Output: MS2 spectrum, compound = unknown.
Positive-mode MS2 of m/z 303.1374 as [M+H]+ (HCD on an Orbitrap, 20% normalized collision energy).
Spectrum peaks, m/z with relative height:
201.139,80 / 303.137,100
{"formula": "C16H19ClN4", "smiles": "n1cc(Cl)cn1C1CC2CCC(C1)N2Cc1cccnc1"}
